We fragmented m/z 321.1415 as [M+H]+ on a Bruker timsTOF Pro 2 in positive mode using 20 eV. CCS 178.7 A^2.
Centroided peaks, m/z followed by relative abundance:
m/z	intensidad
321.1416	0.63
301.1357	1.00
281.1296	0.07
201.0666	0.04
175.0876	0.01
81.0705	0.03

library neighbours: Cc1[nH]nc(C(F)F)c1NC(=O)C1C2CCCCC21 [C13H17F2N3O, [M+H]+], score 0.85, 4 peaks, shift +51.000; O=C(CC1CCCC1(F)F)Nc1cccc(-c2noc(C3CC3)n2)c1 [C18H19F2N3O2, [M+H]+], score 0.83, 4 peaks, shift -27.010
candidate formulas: C12H21F5N2S (-1.1 ppm), C17H18F2N2O2 (+1.8 ppm), C11H20N4O7 (+3.2 ppm), C9H22F2N4O4S (+3.9 ppm), C17H21FN2OS (-5.1 ppm); 44 CHNOPSFCl formulas within 10 ppm
formula: C17H18F2N2O2
fragments: 301.1357 C17H18FN2O2+; 281.1296 C17H17N2O2+; 201.0666 C11H9N2O2+
groups: amide, benzene ring
smiles: Cc1coc(-c2cccc(NC(=O)CC3CCCC3(F)F)c2)n1
